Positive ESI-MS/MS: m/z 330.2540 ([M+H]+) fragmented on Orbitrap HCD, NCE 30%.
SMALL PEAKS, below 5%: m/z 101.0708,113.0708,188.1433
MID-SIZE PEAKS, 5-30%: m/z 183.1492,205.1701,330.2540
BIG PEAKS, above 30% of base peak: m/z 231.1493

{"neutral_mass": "329.2467", "precursor_ion": "C20H32N3O+", "fragments": "231.1493 C14H19N2O+; 205.1701 C13H21N2+; 183.1492 C10H19N2O+", "formula": "C20H31N3O", "rdbe": "7", "groups": "tertiary amine; urea; benzene ring; pyrrolidine", "smiles": "O=C(NCCCN1CCC(c2ccccc2)C1)NC1CCCCC1"}
